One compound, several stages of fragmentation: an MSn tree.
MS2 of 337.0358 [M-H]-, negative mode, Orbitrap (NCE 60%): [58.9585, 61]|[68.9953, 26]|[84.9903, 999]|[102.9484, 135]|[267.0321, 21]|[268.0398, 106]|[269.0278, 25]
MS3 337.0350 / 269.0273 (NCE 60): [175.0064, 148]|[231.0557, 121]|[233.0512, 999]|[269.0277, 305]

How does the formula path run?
C16H9ClF3N2O-, minus CH2F2O gives C15H7ClFN2-
{"formula": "C16H10ClF3N2O", "class": "Organoheterocyclic compounds > Quinolines and derivatives > Aminoquinolines and derivatives", "smiles": "FC(F)(F)Oc1ccc(Nc2ccc3cccc(Cl)c3n2)cc1"}
